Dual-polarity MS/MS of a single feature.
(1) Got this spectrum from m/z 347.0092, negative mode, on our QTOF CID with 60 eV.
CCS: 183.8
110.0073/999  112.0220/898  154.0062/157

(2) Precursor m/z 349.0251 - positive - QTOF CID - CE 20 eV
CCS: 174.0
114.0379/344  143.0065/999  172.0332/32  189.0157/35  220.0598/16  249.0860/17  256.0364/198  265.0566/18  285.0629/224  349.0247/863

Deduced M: 348.0165 from 347.0092 as [M-H]-; 348.0178 from 349.0251 as [M+H]+.
1. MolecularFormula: C13H14ClFN2O2S2
2. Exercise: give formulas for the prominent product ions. from the [M-H]- precursor, 112.0220 C5H6NS-; 110.0073 C5H4NS-
3. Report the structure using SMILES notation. Cc1cnc(CCNS(=O)(=O)Cc2cc(Cl)ccc2F)s1
